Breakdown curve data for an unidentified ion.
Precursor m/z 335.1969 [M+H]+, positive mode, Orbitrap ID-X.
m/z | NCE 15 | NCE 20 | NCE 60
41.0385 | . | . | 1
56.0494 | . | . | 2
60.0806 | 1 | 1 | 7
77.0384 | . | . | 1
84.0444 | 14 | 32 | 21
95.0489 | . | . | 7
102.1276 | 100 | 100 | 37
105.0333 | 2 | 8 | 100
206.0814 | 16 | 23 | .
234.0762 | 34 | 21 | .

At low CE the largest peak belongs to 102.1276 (C6H16N+); by high CE, 105.0333 (C7H5O+) is largest.
Fragments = 234.0762 C12H12NO4+, 206.0814 C11H12NO3+, 105.0333 C7H5O+, 102.1276 C6H16N+, 84.0444 C4H6NO+
Formula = C18H26N2O4
Class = Carboxylic acids and derivatives / Amino acids, peptides, and analogues
Name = proglumide
Smiles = CCCN(CCC)C(=O)C(CCC(=O)O)NC(=O)c1ccccc1
